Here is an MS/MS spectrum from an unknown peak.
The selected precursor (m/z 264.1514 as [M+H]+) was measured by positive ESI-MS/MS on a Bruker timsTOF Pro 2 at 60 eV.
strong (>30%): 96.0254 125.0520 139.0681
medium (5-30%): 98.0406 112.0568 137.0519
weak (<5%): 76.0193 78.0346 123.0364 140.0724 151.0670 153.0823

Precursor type [M+H]+; M(neutral) = 264.1514 - 1.0073 = 263.1441 Da.
Q: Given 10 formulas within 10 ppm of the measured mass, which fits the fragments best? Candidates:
C14H18FN3O +2.8 ppm, 99%
C12H23FNO2P -3.5 ppm, 64%
C7H15F2N9 +8.6 ppm, 93%
C9H21N5O2S +9.6 ppm, 90%
Highest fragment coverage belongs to C14H18FN3O, which deviates by +2.8 ppm and has RDBE 7.
What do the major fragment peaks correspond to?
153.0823 C8H10FN2+, loss of C6H9NO
151.0670 C8H8FN2+, loss of C6H11NO
139.0681 C7H8FN2+, loss of C7H11NO
137.0519 C7H6FN2+, loss of C7H13NO
125.0520 C6H6FN2+, loss of C8H13NO
98.0406 C5H5FN+, loss of C9H14N2O
96.0254 C5H3FN+, loss of C9H16N2O
Hence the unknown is O=C(C1CC1)N1CCCN(c2cccc(F)n2)CC1, corresponding to C14H18FN3O.
